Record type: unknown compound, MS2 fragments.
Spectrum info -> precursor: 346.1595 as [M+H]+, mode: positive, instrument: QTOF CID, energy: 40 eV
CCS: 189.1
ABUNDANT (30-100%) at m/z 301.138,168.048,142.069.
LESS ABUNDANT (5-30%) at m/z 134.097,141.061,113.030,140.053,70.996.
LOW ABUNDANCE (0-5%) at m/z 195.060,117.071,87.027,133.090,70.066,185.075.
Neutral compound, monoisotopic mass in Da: 345.1511. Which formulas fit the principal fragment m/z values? 301.138 C17H21N2OS+, 168.048 C8H10NOS+, 142.069 C7H12NS+, 141.061 C7H11NS+, 134.097 C9H12N+. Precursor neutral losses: CH3NO (formamide (or NH3 + CO)) to 301.138. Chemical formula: C18H23N3O2S. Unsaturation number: 9. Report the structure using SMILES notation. C(C)Cc1nc(C)c(C(=O)NC(C(N)=O)C(C)c2ccccc2)s1. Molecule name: 2-[(4-methyl-2-propyl-1,3-thiazol-5-yl)formamido]-3-phenylbutanamide.
